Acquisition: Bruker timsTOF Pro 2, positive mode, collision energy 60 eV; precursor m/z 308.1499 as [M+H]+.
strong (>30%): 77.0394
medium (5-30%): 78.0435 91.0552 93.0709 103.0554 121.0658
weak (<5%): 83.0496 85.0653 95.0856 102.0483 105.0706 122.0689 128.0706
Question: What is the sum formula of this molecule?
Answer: C16H21NO5
Question: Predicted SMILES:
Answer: CC(Oc1ccccc1)C(=O)N(CC(=O)O)C1CCOCC1
